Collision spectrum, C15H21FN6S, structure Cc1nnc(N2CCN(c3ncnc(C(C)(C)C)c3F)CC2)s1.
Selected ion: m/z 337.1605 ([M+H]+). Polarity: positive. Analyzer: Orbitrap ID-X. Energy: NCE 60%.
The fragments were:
42.0339:0.094 C2H4N+,58.9950:0.156,71.9902:0.054,74.0058:0.074,83.0603:0.060 C4H7N2+,99.0011:0.135 C3H3N2S+,100.0215:0.119,113.0510:0.044,140.0619:0.092 C6H7FN3+,142.0434:0.416 C5H8N3S+,149.1074:0.111,166.0777:0.154 C8H9FN3+,168.0591:1.000 C7H10N3S+,169.1138:0.071,176.1185:0.053 C10H14N3+,180.0933:0.071 C9H11FN3+,181.1012:0.520,196.1245:0.591 C10H15FN3+,207.1169:0.065 C11H14FN3+,222.1402:0.056 C12H17FN3+
